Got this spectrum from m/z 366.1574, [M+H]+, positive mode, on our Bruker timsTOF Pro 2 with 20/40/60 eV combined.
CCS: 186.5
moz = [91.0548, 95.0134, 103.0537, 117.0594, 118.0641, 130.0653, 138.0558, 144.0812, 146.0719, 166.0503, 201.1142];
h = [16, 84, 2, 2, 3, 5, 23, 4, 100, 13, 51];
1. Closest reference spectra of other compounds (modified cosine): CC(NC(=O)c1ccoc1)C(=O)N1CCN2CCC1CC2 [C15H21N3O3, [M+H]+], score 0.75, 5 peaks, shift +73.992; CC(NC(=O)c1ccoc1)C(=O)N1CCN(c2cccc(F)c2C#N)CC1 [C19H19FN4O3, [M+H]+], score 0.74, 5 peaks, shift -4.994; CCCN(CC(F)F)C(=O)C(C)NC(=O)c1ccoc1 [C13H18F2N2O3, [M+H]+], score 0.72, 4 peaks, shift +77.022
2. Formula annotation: C19H19N5O3
3. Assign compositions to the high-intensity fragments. 201.1142 C11H13N4+; 166.0503 C8H8NO3+; 146.0719 C8H8N3+; 138.0558 C7H8NO2+; 95.0134 C5H3O2+
4. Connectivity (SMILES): CC(NC(=O)c1ccoc1)C(=O)N1CC(n2cc(-c3ccccc3)nn2)C1
